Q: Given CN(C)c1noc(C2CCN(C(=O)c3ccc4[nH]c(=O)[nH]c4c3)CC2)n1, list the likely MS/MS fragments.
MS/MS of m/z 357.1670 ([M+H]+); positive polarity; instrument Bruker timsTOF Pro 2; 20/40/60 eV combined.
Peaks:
**abundant (>30%)** 133.0401 [C7H5N2O+] / 161.0353 [C8H5N2O2+]
**less abundant (5-30%)** 105.0451 [C6H5N2+] / 357.1670 [C17H21N6O3+]
CCS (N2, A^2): 192.1
